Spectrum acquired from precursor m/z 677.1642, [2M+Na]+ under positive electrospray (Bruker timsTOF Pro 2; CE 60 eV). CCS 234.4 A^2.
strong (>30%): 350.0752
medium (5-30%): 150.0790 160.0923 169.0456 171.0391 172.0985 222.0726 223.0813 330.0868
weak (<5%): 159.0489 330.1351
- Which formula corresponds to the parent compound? C15H18ClNO5
- Ion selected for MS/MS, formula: C30H36Cl2N2NaO10+
- What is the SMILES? CCC(Oc1ccccc1Cl)C(=O)N1CCOC(C(=O)O)C1
- Substance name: 4-[2-(2-chlorophenoxy)butanoyl]morpholine-2-carboxylic acid
